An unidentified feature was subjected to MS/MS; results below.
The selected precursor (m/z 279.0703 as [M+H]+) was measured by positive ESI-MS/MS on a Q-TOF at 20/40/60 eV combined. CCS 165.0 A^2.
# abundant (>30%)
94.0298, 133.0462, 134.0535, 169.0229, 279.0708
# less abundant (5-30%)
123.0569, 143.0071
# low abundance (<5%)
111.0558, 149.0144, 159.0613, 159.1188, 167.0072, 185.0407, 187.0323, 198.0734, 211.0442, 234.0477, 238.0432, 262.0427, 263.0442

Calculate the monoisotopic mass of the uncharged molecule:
278.0622
Ion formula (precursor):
C14H13ClFN2O+
What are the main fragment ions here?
169.0229 C9H7ClF+, 143.0071 C7H5ClF+, 134.0535 C9H7F+, 133.0462 C9H6F+, 94.0298 C5H4NO+
Annotation, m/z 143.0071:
C7H5ClF+
Suggest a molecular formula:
C14H12ClFN2O
SMILES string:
N#CC1(C(=O)NC2CC2c2ccc(Cl)c(F)c2)CC1
